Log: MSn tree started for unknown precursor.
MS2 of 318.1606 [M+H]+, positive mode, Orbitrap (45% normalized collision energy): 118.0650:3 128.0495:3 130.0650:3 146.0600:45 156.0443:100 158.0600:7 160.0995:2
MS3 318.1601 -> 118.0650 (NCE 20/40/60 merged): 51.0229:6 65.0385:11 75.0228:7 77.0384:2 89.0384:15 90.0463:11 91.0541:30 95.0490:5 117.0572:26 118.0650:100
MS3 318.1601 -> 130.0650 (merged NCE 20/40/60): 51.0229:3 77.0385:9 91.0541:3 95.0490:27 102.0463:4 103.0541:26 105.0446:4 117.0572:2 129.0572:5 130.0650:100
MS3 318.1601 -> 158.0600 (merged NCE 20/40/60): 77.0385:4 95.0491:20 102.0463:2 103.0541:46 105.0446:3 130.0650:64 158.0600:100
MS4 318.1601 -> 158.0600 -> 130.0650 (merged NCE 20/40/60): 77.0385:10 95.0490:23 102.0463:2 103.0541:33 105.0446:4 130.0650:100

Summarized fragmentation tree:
C20H20N3O+ -(C12H12N2O)-> C8H8N+
C20H20N3O+ -(C11H12N2O)-> C9H8N+
C20H20N3O+ -(C10H12N2)-> C10H8NO+ -(CO)-> C9H8N+
Formula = C20H19N3O
Smiles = C1CN(c2ccccc2)CCN1C(=O)c1cncc2ccccc12
